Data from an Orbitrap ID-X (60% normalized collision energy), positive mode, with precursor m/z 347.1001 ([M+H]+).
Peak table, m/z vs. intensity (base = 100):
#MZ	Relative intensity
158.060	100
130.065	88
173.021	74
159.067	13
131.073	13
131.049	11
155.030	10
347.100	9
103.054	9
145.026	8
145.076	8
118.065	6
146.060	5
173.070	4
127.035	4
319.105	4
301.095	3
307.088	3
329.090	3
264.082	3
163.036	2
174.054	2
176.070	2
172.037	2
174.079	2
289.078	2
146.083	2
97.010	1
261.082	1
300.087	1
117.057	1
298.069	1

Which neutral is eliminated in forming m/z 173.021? C10H10N2O
Best-fit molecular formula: C18H13F3N2O2
Equivalents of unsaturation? 12
Detected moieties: amide, benzene ring, pyridine, furan, trifluoromethyl
Top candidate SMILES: O=C(NCc1ccc(-c2ccco2)nc1)c1cccc(C(F)(F)F)c1
